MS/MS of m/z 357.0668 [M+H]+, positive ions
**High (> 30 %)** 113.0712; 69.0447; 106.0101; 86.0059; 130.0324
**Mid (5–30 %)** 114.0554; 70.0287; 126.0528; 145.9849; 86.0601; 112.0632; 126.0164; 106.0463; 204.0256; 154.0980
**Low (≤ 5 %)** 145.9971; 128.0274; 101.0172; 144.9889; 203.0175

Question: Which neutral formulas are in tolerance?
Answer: C11H15F3N4O2S2 (+1.9 ppm), C21H12N2O2S (-6.8 ppm), C10H17FN4O5S2 (-8.2 ppm), C9H17Cl2F3N4O3 (-9.7 ppm); 146 CHNOPSFCl formulas within 10 ppm
Question: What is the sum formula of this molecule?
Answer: C11H15F3N4O2S2
Question: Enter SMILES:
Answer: CC(Sc1nnc(N2CCOCC2)s1)C(=O)NCC(F)(F)F
Question: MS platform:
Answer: Bruker timsTOF Pro 2
Question: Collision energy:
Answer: 60 eV
Question: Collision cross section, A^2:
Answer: 177.1
